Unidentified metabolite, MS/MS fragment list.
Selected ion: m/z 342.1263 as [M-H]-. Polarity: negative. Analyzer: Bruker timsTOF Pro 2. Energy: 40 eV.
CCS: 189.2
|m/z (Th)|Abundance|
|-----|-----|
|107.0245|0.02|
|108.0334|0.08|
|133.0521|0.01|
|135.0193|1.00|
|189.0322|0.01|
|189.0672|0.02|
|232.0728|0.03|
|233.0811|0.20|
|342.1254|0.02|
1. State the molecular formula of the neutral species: C18H18FN3O3
2. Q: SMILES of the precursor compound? CN1CC(C(=O)Nc2ccc(=O)n(Cc3cccc(F)c3)c2)CC1=O
3. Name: N-{1-[(3-fluorophenyl)methyl]-6-oxo-1,6-dihydropyridin-3-yl}-1-methyl-5-oxopyrrolidine-3-carboxamide
